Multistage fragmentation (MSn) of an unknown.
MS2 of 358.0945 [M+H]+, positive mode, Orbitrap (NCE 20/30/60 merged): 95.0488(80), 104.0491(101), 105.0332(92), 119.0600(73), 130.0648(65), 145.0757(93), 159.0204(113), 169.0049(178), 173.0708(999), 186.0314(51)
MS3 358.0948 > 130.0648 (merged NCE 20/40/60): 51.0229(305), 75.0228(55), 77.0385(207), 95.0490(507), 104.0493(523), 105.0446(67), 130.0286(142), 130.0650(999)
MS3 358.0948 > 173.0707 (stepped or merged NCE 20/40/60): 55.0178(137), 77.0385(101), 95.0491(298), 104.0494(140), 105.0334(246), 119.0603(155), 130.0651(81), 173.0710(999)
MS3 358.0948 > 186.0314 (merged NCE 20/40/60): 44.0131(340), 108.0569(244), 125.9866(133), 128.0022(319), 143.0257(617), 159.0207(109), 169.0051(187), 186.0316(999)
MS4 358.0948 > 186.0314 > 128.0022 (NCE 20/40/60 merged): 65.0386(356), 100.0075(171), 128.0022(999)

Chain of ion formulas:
C18H17ClN3O3+ -(C9H9ClN2O3)-> C9H8N+
C18H17ClN3O3+ -(C8H8ClNO2)-> C10H9N2O+
C18H17ClN3O3+ -(C10H8N2O)-> C8H9ClNO2+ -(C2H4NO)-> C6H5ClO+
FORMULA: C18H16ClN3O3
SMILES: Clc1cc(OC)cc(C(=O)NCCc2nnc(-c3ccccc3)o2)c1
